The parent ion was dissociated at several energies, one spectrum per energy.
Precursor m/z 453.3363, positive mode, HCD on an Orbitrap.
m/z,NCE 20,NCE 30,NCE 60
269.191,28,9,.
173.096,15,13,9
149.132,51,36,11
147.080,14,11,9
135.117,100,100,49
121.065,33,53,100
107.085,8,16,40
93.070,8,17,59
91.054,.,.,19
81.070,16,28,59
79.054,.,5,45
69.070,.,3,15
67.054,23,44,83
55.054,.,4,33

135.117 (C10H15+) is most intense at low collision energy but is overtaken by 121.065 (C8H9O+) at high collision energy.
1. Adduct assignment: [M+H]+
2. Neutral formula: C30H44O3
3. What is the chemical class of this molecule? Steroid esters
4. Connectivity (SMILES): C=CCCCCCCCCC(=O)OC1CCC2C3CCC4=CC(=O)C=CC4(C)C3CCC12C
5. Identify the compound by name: Boldenone undecylenate
